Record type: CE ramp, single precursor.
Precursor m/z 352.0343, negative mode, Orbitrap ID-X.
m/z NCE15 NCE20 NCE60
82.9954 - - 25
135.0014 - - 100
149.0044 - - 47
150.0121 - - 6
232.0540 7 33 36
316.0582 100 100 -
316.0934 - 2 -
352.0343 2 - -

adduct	[M+Cl]-
fragments	316.0582 C15H14N3OS2-; 82.9954 C4H3S-
formula	C15H15N3OS2
smiles	OC(CNc1nc2cnccc2s1)(c1cccs1)C1CC1
